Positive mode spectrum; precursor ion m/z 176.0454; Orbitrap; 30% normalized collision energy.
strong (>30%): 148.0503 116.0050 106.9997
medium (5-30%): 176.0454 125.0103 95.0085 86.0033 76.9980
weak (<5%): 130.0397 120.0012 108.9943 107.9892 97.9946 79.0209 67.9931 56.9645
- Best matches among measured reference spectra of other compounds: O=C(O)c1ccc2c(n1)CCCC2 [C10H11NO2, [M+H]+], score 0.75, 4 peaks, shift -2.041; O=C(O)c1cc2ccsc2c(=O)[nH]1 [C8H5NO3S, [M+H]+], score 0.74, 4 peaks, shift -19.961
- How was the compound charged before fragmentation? [M+H]+
- Possible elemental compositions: C8H5N3O2 (-0.3 ppm), C5H9ClF3N (+3.2 ppm)
- So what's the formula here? C8H5N3O2
- Parent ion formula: C8H6N3O2+
